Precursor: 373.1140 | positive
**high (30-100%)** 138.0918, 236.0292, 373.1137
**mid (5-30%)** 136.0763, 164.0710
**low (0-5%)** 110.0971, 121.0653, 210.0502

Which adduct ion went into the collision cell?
[M+H]+
Molecule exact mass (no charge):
372.1056
Top-ranked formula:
C18H17FN4O2S
double_bond_equivalents:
12
What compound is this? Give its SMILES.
Cc1ccc(F)cc1-c1nnc(NC(=O)N2CCCc3occc3C2)s1
Instrument:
Bruker timsTOF Pro 2
Which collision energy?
20 eV
CCS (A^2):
188.4
